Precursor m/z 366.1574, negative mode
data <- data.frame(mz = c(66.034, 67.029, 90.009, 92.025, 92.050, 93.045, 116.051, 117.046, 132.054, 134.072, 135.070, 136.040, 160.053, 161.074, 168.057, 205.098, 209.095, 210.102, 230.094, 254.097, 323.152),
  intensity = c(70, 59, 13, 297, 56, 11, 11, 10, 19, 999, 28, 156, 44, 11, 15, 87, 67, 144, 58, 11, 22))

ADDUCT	[M-H]-
FORMULA	C19H21N5O3
FRAGMENTS	210.102 C13H12N3-, 205.098 C11H13N2O2-, 134.072 C7H8N3-, 92.025 C4H2N3-, 66.034 C4H4N-
NAME	4-amino-2-cyclopropyl-N-[3-(morpholine-4-carbonyl)phenyl]pyrimidine-5-carboxamide
SMILES	Nc1nc(C2CC2)ncc1C(=O)Nc1cccc(C(=O)N2CCOCC2)c1
INSTRUMENT	Bruker timsTOF Pro 2
COLLISION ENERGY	60 eV
CCS	205.4
